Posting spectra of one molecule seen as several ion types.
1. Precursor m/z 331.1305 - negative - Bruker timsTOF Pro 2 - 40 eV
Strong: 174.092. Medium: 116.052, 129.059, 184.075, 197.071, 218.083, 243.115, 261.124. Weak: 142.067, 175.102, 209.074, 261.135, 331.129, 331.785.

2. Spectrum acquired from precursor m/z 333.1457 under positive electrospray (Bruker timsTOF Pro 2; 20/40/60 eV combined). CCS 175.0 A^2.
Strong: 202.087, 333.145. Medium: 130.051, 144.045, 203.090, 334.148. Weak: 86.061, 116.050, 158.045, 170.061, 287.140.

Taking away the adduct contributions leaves 332.1378 from 331.1305 as [M-H]-; 332.1384 from 333.1457 as [M+H]+.
FORMULA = C17H20N2O5
FRAGMENTS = from the [M+H]+ precursor, 202.087 C12H12NO2+; 144.045 C9H6NO+; 130.051 C5H8NO3+; 86.061 C4H8NO+
SMILES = COCCn1cc(C(=O)N2CCOC(C(=O)O)C2)c2ccccc21
